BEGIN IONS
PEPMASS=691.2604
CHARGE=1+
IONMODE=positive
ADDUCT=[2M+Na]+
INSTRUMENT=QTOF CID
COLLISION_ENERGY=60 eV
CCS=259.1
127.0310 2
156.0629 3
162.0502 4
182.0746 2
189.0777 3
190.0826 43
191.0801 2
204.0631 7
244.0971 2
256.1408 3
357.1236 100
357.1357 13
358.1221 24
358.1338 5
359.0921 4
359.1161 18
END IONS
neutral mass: 334.1351
formula: C17H22N2O3S
rdbe: 8
groups: amide; methoxy; benzene ring; thiazole
smiles: COc1ccc(C(=O)NC(C)(C)c2nc(C)c(C)s2)cc1OC
